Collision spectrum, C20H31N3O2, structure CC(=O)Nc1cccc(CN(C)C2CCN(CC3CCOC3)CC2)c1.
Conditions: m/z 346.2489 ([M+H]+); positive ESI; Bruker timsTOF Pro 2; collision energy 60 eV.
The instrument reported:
**Large, 30-100%** 98.0967 [C6H12N+]
**Medium, 5-30%** 70.0652 [C4H8N+] / 96.0810 [C6H10N+] / 106.0654 [C7H8N+] / 148.0762 [C9H10NO+]
**Small, 0-5%** 83.0490 [C5H7O+] / 83.0732 [C5H9N+]
Ion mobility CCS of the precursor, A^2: 180.1
